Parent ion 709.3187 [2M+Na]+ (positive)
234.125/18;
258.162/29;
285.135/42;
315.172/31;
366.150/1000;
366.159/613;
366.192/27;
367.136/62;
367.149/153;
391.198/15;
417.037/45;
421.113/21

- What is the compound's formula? C17H21N5O3
- Identify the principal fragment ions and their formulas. 285.135 C15H17N4O2+
- Any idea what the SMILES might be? CNC(=O)C1(COC)CCCN1C(=O)c1cnn(-c2ccncc2)c1
- Instrument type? Bruker timsTOF Pro 2
- Energy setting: 40 eV
